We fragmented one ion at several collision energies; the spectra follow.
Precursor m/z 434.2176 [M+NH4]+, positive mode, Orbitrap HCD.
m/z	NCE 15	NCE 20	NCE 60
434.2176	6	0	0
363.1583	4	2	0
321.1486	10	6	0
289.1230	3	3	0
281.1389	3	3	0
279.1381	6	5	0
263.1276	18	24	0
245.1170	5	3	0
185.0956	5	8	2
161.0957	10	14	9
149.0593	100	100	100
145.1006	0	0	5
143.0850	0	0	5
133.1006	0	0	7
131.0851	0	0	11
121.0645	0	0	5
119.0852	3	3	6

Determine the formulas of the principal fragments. 321.1486 C21H21O3+, 263.1276 C15H19O4+, 161.0957 C11H13O+, 149.0593 C9H9O2+, 131.0851 C10H11+
Which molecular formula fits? C23H28O7
Proposed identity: Licogliflozin
Give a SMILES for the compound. CCc1ccc(C2OC(CO)C(O)C(O)C2O)cc1Cc1ccc2c(c1)OCCO2
